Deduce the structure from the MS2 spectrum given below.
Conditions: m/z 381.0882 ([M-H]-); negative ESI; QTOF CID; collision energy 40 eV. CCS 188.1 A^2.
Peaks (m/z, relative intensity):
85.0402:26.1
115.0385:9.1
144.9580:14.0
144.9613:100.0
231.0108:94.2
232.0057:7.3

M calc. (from [M-H]-): 381.0882 + 1.0073 = 382.0955 Da
174 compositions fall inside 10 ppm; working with C17H20Cl2N4O2 (-2.2 ppm; RDBE 9).
Observed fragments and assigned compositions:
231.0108 C9H9Cl2N2O-, loss of C8H10N2O
144.9613 C6H3Cl2-, loss of C11H16N4O2
85.0402 C3H5N2O-, loss of C14H14Cl2N2O
Likely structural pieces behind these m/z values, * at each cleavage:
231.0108 *NCCNC(=O)c1ccc(Cl)c(Cl)c1
144.9613 *c1ccc(Cl)c(Cl)c1
Structure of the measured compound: N-{2-[(3,4-dichlorophenyl)formamido]ethyl}-2-(1,3,5-trimethyl-1H-pyrazol-4-yl)acetamide, C17H20Cl2N4O2, c1(CC(=O)NCCNC(=O)c2ccc(Cl)c(Cl)c2)c(C)nn(C)c1C.
